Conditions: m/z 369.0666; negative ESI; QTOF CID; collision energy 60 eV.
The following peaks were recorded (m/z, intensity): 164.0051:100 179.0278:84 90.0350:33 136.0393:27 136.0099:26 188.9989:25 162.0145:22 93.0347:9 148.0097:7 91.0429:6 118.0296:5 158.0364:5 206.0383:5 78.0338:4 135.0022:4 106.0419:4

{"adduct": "[M-H]-", "neutral_mass": "370.0736", "precursor_ion": "C17H13N4O4S-", "fragments": "179.0278 C8H7N2OS-; 162.0145 C7H4N3S-; 148.0097 C7H4N2S-; 136.0393 C7H6NO2-; 90.0350 C6H4N-", "formula": "C17H14N4O4S", "rdbe": "13", "groups": "amide, nitro, benzene ring, thiazole", "smiles": "CC(=O)Nc1ccc2nc(NC(=O)Cc3ccccc3[N+](=O)[O-])sc2c1"}
